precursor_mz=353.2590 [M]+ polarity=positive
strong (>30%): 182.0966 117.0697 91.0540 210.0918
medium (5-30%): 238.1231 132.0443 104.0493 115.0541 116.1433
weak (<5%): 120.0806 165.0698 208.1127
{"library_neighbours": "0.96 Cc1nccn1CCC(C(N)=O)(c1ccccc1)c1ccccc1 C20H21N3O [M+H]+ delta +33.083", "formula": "C23H33N2O+", "precursor_ion": "C23H33N2O+", "class": "Benzene and substituted derivatives / Diphenylmethanes", "smiles": "CC(C)[N+](C)(CCC(C(N)=O)(c1ccccc1)c1ccccc1)C(C)C", "name": "isopropamide", "instrument": "Orbitrap ID-X", "collision_energy": "NCE 60"}
